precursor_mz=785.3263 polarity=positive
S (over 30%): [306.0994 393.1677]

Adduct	[2M+H]+
Formula	C20H20N6O3
Smiles	Cc1ccc(NC(=O)c2ccnc(-n3cncn3)c2)cc1C(=O)N1CCOCC1
Instrument	Bruker timsTOF Pro 2
Collision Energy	stepped 20/40/60 eV
Ccs	266.0
